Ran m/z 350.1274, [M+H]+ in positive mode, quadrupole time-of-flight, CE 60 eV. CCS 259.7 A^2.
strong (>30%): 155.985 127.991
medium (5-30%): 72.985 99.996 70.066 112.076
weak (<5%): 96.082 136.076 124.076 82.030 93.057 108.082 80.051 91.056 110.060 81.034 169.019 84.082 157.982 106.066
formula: C17H20ClN3O3
name: 3-chloro-5-[2-(3-methyl-1,2-oxazol-5-yl)pyrrolidine-1-carbonyl]-2-(propan-2-yloxy)pyridine
smiles: Cc1cc(C2CCCN2C(=O)c2cnc(OC(C)C)c(Cl)c2)on1
